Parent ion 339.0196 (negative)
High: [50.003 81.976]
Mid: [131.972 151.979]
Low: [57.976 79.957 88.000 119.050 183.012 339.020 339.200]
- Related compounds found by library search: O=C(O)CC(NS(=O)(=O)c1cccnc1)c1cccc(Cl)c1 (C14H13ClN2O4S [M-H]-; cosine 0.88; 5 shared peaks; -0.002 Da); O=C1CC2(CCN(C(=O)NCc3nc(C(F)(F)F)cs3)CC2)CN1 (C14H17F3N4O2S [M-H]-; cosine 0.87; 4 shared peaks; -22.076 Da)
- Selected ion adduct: [M-H]-
- What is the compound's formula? C10H11F3N4O2S2
- Which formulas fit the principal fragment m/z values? 151.979 C4HF3NS-, 131.972 C4F2NS-, 81.976 C3NS-
- For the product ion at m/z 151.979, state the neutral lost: C6H9N3O2S
- Molecular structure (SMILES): s1cc(C(F)(F)F)nc1CNS(=O)(=O)c1c(C)cnn1C
- MS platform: Orbitrap ID-X, MSn scans merged into one pseudo-MS2
- Energy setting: stepped or merged NCE 20/30/40/45/60
